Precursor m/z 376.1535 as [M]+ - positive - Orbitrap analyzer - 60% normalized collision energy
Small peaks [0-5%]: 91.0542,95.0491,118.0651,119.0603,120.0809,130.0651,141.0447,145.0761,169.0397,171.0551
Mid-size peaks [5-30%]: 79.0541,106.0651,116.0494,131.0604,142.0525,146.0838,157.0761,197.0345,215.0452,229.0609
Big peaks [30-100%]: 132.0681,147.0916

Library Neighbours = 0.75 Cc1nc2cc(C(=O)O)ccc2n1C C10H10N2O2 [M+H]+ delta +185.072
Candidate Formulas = C13H22ClFN8O2 (+0.6 ppm), C21H20N4O3 (+1.4 ppm), C16H29ClF3O2P (-1.4 ppm); 53 CHNOPSFCl formulas within 5 ppm
Formula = C21H20N4O3
Precursor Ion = C21H20N4O3+
Smiles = COC(=O)c1cc(C(=O)N2CCN(C)c3ccccc32)n(-c2ccccc2)n1
